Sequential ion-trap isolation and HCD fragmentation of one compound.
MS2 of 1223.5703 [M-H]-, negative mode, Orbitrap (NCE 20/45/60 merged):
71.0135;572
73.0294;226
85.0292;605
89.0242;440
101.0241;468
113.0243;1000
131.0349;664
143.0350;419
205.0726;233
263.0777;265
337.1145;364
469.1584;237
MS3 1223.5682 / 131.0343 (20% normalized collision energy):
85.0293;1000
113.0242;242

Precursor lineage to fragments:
C57H91O28-, minus C52H84O24 gives C5H7O4-
FORMULA: C57H92O28
NP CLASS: Terpenoids / Triterpenoids / Oleanane triterpenoids
SMILES: OCC1(CO)C(OC2OC(CO)C(O)C(O)C2O)C(O)CC2(C)C1CCC1(C)C2CC=C2C3CC(C)(C)CCC3(C(=O)OC3OCC(O)C(O)C3OC3OC(C)C(OC4OCC(O)C(OC5OCC(O)(CO)C5O)C4O)C(O)C3O)C(O)CC21C
NAME: Platycodin D
